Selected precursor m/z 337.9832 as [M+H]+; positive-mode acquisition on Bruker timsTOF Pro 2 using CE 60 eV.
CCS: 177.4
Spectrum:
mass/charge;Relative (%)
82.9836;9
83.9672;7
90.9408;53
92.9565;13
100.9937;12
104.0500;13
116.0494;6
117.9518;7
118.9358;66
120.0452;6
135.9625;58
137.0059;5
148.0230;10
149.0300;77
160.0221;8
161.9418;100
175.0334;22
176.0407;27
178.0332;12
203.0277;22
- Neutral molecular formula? C13H8ClN3O2S2
- Structure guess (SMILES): O=C(Nc1ccc(-c2nccs2)cc1)c1snc(O)c1Cl
